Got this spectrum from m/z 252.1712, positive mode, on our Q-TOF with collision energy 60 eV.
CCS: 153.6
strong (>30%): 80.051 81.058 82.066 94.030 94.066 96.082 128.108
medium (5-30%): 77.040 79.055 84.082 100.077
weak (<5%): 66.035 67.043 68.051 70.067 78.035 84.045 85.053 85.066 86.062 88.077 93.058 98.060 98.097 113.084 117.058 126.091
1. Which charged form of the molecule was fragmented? [M+H]+
2. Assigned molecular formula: C13H21N3O2
3. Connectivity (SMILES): COC1CC(CN(C)C(=O)c2ccc[nH]2)N(C)C1
